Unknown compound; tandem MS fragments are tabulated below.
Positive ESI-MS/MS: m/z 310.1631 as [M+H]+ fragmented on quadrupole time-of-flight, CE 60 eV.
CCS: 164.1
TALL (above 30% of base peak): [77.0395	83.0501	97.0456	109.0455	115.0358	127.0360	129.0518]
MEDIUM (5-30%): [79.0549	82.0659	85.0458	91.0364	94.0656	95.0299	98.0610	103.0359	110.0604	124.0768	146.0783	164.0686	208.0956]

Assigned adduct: [M+H]+. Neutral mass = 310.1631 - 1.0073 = 309.1558 Da.
Accurate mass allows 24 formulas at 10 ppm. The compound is C14H22F3NO3 (+2.1 ppm, 3 rings plus double bonds).
Consistent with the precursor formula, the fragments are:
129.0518 C4H8F3O+, loss of C10H15NO2
127.0360 C4H6F3O+, loss of C10H17NO2
115.0358 C6H5F2+, loss of C8H18FNO3
109.0455 C4H7F2O+, loss of C10H16FNO2
83.0501 C5H7O+, loss of C9H16F3NO2
Identified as CCOCC1(C(=O)N2CCCC(O)(C(F)(F)F)CC2)CC1 (molecular formula C14H22F3NO3).
